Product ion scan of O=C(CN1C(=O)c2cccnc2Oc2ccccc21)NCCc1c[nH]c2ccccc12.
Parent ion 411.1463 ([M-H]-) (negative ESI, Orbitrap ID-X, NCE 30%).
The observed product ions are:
{"peaks": [[107.037,2],[120.045,5,"C7H6NO-"],[133.040,5,"C7H5N2O-"],[148.040,15,"C8H6NO2-"],[161.035,6,"C8H5N2O2-"],[165.066,100,"C8H9N2O2-"],[225.066,10,"C13H9N2O2-"],[233.071,10],[250.061,6,"C14H8N3O2-"],[268.072,10,"C14H10N3O3-"],[304.108,4,"C18H14N3O2-"],[411.145,6,"C24H19N4O3-"]]}
